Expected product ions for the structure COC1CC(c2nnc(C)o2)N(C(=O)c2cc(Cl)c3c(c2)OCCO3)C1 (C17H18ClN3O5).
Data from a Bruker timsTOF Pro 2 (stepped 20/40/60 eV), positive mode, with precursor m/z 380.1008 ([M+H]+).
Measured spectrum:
380.101 / 74 (C17H19ClN3O5+), 296.069 / 42 (C14H15ClNO4+), 197.001 / 999 (C9H6ClO3+), 169.006 / 101 (C8H6ClO2+), 140.974 / 172 (C6H2ClO2+), 113.016 / 32 (C6H6Cl+), 112.979 / 51 (C5H2ClO+)
CCS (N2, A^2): 188.0
